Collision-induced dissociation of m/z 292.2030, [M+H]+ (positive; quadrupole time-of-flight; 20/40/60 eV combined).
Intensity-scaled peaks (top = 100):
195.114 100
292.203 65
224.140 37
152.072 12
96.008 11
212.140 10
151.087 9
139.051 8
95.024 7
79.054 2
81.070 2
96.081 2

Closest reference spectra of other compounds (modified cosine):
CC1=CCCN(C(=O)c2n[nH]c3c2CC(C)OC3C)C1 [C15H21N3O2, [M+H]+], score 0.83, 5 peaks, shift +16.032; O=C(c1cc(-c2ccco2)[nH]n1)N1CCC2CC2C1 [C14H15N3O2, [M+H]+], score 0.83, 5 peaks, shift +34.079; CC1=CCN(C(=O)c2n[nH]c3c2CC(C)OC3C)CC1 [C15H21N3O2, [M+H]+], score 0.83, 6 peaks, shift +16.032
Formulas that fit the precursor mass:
C16H25N3O2 (+3.6 ppm), C13H29N3O2S (-8.0 ppm), C11H23F2N7 (-8.8 ppm); 9 CHNOPSFCl formulas within 10 ppm
Predicted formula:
C16H25N3O2
Parent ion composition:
C16H26N3O2+
Structure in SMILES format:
CC(C)(C)c1nc(C(=O)N2CCNCCC23CCC3)co1
